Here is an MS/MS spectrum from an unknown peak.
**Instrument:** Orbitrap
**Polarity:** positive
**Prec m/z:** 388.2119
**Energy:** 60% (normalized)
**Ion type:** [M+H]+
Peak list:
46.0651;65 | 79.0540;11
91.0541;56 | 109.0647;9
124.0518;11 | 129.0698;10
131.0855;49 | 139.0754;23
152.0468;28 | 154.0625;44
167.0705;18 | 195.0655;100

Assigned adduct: [M+H]+. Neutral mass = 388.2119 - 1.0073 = 387.2046 Da.
Candidates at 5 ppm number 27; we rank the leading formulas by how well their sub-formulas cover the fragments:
C22H29NO5 +0.1 ppm, 100%
C20H31F2NO2S +0.7 ppm, 100%
C15H29N7O3S -1.6 ppm, 100%
C16H30N5O4P +2.8 ppm, 100%
C15H26FN7O4 +4.1 ppm, 100%
Candidate C22H29NO5 preferred (+0.1 ppm, RDBE 9); candidates such as C15H29N7O3S achieve the same coverage only with more heteroatom kinds.
Main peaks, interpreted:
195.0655 C10H11O4+, loss of C12H19NO
154.0625 C8H10O3+, loss of C14H20NO2
131.0855 C10H11+, loss of C12H19NO5
91.0541 C7H7+, loss of C15H23NO5
46.0651 C2H8N+, loss of C20H22O5
What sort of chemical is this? Benzene and substituted derivatives / Benzoic acids and derivatives
With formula C22H29NO5, the structure that explains the spectrum is CN(C)C(CC)(COC(=O)c1cc(OC)c(OC)c(OC)c1)c1ccccc1.
